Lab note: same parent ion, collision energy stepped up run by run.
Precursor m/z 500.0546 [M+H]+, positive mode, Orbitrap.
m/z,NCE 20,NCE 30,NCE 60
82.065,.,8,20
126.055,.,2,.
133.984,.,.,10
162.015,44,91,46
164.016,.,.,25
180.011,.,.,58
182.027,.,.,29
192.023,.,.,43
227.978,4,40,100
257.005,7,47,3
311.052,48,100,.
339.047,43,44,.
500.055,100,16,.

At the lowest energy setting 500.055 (C18H22N5O4S4+) is the base peak; at the highest, 227.978 (C8H6NO3S2+) is.
Q: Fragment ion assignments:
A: 339.047 C14H15N2O4S2+, 311.052 C13H15N2O3S2+, 257.005 C9H9N2O3S2+, 227.978 C8H6NO3S2+, 192.023 C8H6N3OS+, 164.016 C8H6NOS+, 162.015 C4H8N3S2+, 82.065 C5H8N+
Q: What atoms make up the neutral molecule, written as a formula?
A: C18H21N5O4S4
Q: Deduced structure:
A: CCSc1nnc(NC(=O)C2CCN(S(=O)(=O)c3ccc4c(c3)sc(=O)n4C)CC2)s1
